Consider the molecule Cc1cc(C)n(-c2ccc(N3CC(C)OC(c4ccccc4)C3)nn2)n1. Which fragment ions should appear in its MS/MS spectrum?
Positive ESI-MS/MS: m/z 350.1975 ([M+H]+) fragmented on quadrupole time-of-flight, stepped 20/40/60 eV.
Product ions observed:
strong (>30%): 350.1981
medium (5-30%): 91.0545 97.0764 128.0625 134.0718 214.1094 230.1408 332.1868
weak (<5%): 95.0606 118.0640 143.0802 147.0823 160.0880 172.0784 292.1560
Collision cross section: 193.1
